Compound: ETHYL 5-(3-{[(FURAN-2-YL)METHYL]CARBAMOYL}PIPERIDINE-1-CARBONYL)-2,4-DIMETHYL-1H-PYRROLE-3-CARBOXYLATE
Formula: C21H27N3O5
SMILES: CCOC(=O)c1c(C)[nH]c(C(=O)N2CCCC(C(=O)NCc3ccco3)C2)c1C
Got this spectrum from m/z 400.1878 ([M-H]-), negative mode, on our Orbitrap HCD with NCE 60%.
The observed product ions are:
- 30-100%: 41.9980 [CNO-]; 94.0656 [C6H8N-]; 137.0713 [C7H9N2O-]; 166.0865 [C9H12NO2-]; 209.0922 [C10H13N2O3-]
- 5-30%: 96.0448 [C5H6NO-]; 110.0605 [C6H8NO-]; 137.0474 [C7H7NO2-]; 138.0553 [C7H8NO2-]; 181.0610 [C8H9N2O3-]; 191.0817 [C10H11N2O2-]; 207.1129 [C11H15N2O2-]
